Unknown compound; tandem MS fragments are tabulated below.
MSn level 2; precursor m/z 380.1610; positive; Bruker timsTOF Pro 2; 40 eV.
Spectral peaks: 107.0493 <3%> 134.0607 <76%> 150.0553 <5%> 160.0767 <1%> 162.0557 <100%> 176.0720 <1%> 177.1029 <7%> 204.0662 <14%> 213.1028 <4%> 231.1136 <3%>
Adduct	[M+H]+
Precursor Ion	C21H22N3O4+
Formula	C21H21N3O4
Groups	amide, lactam, benzene ring
Smiles	O=C(CCN1C(=O)COc2ccccc21)Nc1cccc(N2CCCC2=O)c1
Name	3-(3-oxo-3,4-dihydro-2H-1,4-benzoxazin-4-yl)-N-[3-(2-oxopyrrolidin-1-yl)phenyl]propanamide
